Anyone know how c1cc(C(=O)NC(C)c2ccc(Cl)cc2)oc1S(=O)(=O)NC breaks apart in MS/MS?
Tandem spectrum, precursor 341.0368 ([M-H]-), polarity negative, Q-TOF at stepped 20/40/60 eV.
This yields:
Strong, above 30% of base peak: 81.0227 96.0462 160.0076 [C5H6NO3S-] 341.0375 [C14H14ClN2O4S-] | Medium, 5-30%: 63.9635 [O2S-] 64.9713 [HO2S-] 93.9976 [CH4NO2S-] 112.0397 [C5H6NO2-] 132.0121 [C4H6NO2S-] 144.9835 180.0216 [C9H7ClNO-] 246.0333 [C13H9ClNO2-] 248.0475 [C13H11ClNO2-] 262.0527 [C13H12NO3S-] | Weak, below 5%: 80.9651 84.0455 [C4H6NO-]
